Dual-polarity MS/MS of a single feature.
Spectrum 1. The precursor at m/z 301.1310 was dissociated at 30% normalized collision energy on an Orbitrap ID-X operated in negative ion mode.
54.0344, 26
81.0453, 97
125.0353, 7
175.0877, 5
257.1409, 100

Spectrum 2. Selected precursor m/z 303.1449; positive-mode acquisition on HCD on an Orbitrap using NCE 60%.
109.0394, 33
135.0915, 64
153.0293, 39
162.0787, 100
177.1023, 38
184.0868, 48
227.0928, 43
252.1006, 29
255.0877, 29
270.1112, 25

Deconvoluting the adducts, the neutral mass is 302.1383 from 301.1310 as [M-H]-, 302.1376 from 303.1449 as [M+H]+.
Which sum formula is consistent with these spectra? C15H18N4O3. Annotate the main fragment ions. from the [M+H]+ precursor, 227.0928 C12H11N4O+, 184.0868 C11H10N3+, 162.0787 C9H10N2O+, 153.0293 C6H5N2O3+, 135.0915 C8H11N2+. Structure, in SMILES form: N(C)(C)c1cccc(NC(=O)c2c(C(=O)O)cnn2C)c1C.
